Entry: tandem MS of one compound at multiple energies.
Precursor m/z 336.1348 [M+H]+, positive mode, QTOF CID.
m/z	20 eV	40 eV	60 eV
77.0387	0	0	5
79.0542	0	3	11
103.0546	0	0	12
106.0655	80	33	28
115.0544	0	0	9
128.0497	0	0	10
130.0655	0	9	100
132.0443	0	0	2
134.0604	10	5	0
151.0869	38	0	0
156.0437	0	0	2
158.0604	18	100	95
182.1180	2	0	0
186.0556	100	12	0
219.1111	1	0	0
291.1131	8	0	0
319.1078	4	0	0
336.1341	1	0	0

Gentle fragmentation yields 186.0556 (C11H8NO2+) as the main ion, while stronger fragmentation makes 130.0655 (C9H8N+) the main ion.
Q: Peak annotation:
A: 186.0556 C11H8NO2+, 158.0604 C10H8NO+, 151.0869 C8H11N2O+, 130.0655 C9H8N+, 106.0655 C7H8N+, 103.0546 C8H7+, 79.0542 C6H7+
Q: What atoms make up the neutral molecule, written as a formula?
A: C19H17N3O3
Q: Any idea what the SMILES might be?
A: C(N)(=O)C(NC(=O)Cc1cc2ccccc2[nH]c1=O)c1ccccc1
Q: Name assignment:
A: 2-[2-(2-oxo-1,2-dihydroquinolin-3-yl)acetamido]-2-phenylacetamide
